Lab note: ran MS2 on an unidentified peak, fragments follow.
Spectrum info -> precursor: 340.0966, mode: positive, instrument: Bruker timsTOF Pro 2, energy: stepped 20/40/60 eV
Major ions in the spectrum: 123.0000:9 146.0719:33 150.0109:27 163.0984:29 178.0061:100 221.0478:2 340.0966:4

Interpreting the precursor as [M+H]+ gives M = 340.0966 - 1.0073, i.e. 339.0893 Da.
Accurate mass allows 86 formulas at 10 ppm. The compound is C17H14ClN5O (+1.9 ppm, 13 rings plus double bonds).
Fragment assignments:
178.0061 C9H5ClNO+, loss of C8H10N4
163.0984 C8H11N4+, loss of C9H4ClNO
150.0109 C8H5ClN+, loss of C9H10N4O
146.0719 C8H8N3+, loss of C9H7ClN2O
Putative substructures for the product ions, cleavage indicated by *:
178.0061 *C(=O)c1c[nH]c2cc(Cl)ccc12
163.0984 *NCCNc1ncccc1C#N
150.0109 *c1c[nH]c2cc(Cl)ccc12
146.0719 *CCNc1ncccc1C#N
The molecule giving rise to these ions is N#Cc1cccnc1NCCNC(=O)c1c[nH]c2cc(Cl)ccc12 (C17H14ClN5O).
